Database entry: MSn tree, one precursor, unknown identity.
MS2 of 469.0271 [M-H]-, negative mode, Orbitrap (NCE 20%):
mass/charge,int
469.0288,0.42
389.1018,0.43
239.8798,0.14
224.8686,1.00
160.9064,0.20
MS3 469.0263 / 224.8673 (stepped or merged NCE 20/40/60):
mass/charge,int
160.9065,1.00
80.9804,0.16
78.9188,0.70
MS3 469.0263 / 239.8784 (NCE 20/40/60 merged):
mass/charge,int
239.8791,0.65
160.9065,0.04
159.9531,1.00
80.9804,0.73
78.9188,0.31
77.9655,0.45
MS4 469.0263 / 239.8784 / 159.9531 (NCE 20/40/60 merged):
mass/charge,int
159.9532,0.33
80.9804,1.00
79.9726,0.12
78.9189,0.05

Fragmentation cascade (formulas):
C19H22BrN2O3S2-, minus C15H20N2O gives C4H2BrO2S2-
C19H22BrN2O3S2-, minus C15H19NO gives C4H3BrNO2S2-, minus BrH gives C4H2NO2S2-
Which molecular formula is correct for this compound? C19H23BrN2O3S2. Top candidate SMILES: Cc1ccccc1CNC(=O)C1(C)CCN(S(=O)(=O)c2ccc(Br)s2)CC1. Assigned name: 1-[(5-BROMOTHIOPHEN-2-YL)SULFONYL]-4-METHYL-N-[(2-METHYLPHENYL)METHYL]PIPERIDINE-4-CARBOXAMIDE.
